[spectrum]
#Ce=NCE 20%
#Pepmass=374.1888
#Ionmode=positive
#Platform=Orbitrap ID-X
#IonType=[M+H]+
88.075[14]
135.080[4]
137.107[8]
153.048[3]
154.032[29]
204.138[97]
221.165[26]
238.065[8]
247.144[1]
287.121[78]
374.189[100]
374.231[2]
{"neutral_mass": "373.1824", "precursor_ion": "C20H28N3O2S+", "fragments": "287.121 C16H19N2OS+, 204.138 C13H18NO+, 154.032 C7H8NOS+", "formula": "C20H27N3O2S", "groups": "amide; tertiary amine; benzene ring; morpholine; thiazole", "smiles": "CCc1csc(CC(=O)NC(CN2CCOCC2)c2ccc(C)cc2)n1"}
